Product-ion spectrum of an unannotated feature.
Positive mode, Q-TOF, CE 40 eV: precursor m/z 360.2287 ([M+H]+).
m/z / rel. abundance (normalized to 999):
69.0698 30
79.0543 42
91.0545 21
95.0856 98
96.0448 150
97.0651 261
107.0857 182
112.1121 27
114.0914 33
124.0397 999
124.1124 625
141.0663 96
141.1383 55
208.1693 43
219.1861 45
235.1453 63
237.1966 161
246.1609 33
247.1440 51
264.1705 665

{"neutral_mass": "359.2209", "fragments": "264.1705 C14H22N3O2+, 124.1124 C8H14N+, 124.0397 C6H6NO2+", "formula": "C20H29N3O3", "rdbe": "8", "smiles": "CCC1CC1C(=O)NCC1C2CCCC1N(C(=O)CCc1ccon1)C2"}
